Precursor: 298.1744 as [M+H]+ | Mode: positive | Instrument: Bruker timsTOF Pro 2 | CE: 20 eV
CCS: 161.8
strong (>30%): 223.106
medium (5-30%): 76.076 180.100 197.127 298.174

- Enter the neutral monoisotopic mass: 297.1664
- Composition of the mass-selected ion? C12H23F3N3O2+
- Which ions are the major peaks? 223.106 C9H14F3N2O+, 180.100 C8H13F3N+, 76.076 C3H10NO+
- Determine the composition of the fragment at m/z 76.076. C3H10NO+
- Loss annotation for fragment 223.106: C3H9NO
- State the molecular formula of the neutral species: C12H22F3N3O2
- Rings/DBs: 2
- Substructures: alcohol; tertiary amine; urea; piperidine; trifluoromethyl
- Deduced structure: CC(CO)NC(=O)NCC1CCN(CC(F)(F)F)CC1
